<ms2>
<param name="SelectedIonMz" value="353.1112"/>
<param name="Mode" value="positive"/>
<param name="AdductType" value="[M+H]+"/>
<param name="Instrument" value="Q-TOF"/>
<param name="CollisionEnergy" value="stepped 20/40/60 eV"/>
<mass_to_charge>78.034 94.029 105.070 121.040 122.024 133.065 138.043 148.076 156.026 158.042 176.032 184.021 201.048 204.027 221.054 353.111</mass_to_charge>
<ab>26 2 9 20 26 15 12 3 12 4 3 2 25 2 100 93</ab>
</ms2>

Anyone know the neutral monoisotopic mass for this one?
352.1035
Possible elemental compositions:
C17H15F3N2O3 (+1.3 ppm), C15H17F5N2S (+1.9 ppm), C13H19F6O2P (+3.5 ppm); 105 CHNOPSFCl formulas within 10 ppm
Proposed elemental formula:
C17H15F3N2O3
Give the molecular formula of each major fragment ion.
221.054 C8H8F3N2O2+; 133.065 C9H9O+; 122.024 C6H4NO2+; 121.040 C6H5N2O+; 78.034 C5H4N+
Structure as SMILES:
O=C(NC1CCOc2ccccc21)c1ccc(OCC(F)(F)F)nc1
